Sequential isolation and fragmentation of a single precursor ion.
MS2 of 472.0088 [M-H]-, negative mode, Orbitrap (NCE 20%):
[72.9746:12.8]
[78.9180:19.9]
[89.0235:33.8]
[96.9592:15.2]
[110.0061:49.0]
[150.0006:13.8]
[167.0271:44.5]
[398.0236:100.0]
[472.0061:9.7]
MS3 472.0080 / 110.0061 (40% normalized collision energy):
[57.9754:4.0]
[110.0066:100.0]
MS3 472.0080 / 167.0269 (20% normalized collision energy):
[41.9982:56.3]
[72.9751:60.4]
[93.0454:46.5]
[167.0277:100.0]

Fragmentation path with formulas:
C19H15BrN5O3S-, minus C14H11BrN4O3 gives C5H4NS-
Formula:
C19H16BrN5O3S
What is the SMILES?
Cn1ncc(Br)c1C(=O)Oc1cccc(C=NNC(=O)CSc2ccccn2)c1
